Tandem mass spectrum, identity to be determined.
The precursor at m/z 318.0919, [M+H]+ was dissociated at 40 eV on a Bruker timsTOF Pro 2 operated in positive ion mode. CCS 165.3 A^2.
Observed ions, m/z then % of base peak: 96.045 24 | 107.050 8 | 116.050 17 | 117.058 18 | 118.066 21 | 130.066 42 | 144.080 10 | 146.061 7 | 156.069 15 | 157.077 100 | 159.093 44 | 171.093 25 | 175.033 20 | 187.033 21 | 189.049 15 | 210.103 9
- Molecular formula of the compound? C15H15N3O3S
- SMILES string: Cc1cc(CS(=O)(=O)c2nccn2-c2ccccc2C)no1
